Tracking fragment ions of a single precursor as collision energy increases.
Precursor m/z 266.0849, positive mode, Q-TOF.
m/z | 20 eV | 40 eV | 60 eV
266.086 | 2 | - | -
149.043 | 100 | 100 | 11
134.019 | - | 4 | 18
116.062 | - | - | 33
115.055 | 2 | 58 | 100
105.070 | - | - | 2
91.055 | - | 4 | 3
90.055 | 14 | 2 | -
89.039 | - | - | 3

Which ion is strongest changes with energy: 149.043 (C9H9S+) at the low end, 115.055 (C9H7+) at the high end.
Question: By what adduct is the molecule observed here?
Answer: [M+H]+
Question: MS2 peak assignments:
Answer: 149.043 C9H9S+; 134.019 C8H6S+; 115.055 C9H7+; 90.055 C3H8NO2+
Question: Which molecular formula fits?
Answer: C13H15NO3S
Question: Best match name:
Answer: 2-[1-(3,4-dihydro-1H-2-benzothiopyran-1-yl)-N-methylformamido]acetic acid
Question: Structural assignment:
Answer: CN(CC(=O)O)C(=O)C1SCCc2ccccc21
